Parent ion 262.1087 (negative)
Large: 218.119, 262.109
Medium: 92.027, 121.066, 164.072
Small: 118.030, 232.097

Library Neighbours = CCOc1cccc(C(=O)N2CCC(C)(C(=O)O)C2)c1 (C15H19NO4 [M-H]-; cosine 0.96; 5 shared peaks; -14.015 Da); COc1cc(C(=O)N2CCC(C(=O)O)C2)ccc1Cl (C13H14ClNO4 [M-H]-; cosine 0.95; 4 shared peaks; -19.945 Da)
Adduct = [M-H]-
Formula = C14H17NO4
Fragments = 218.119 C13H16NO2-, 164.072 C9H10NO2-, 121.066 C8H9O-, 92.027 C6H4O-
Smiles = CCOc1cccc(C(=O)N2CCC(C(=O)O)C2)c1
Name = 1-(3-ethoxybenzoyl)pyrrolidine-3-carboxylic acid
Instrument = Bruker timsTOF Pro 2
Collision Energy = 20/40/60 eV combined
Ccs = 173.5
